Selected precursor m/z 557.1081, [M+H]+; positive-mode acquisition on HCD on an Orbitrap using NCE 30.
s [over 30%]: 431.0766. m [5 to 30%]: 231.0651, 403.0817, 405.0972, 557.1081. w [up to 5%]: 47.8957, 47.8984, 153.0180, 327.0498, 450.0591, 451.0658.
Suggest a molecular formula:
C30H20O11
Propose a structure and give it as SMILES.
O=C1c2c(O)cc(O)cc2OC(c2ccc(O)c(O)c2)C1c1c(O)cc(O)c2c(=O)cc(-c3ccc(O)cc3)oc12
Q: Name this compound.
3'-Hydroxy-Volkensiflavon
What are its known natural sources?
Garcinia nervosa
